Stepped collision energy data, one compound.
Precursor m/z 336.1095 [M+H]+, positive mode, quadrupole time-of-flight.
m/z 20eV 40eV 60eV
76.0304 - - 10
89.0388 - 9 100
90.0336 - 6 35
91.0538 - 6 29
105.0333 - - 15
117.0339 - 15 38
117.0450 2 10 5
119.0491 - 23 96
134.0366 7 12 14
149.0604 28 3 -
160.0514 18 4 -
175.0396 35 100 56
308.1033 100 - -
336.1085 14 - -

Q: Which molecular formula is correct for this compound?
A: C17H13N5O3
Q: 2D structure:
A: COc1cccc2cc(C(=O)Nc3cccc(-c4nnn[nH]4)c3)oc12
